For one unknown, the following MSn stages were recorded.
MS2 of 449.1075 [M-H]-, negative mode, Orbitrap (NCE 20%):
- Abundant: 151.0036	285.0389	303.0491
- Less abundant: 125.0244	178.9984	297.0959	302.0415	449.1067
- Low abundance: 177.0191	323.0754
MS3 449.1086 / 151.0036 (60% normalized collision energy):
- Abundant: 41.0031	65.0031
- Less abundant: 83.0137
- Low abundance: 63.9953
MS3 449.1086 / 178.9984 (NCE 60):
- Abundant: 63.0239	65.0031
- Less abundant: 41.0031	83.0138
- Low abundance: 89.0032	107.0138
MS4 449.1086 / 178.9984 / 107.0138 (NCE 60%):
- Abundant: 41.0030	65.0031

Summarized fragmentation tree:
C21H21O11-, minus C14H18O7 gives C7H3O4-
C21H21O11-, minus C13H18O6 gives C8H3O5-, minus C2O3 gives C6H3O2-
Predicted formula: C21H22O11. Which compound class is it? Flavonoid glycosides. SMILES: CC1OC(OC2C(=O)c3c(O)cc(O)cc3OC2c2ccc(O)c(O)c2)C(O)C(O)C1O. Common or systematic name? Astilbin. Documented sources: Smilax glabra, Vitis vinifera, Hypericum perforatum and 19 more.
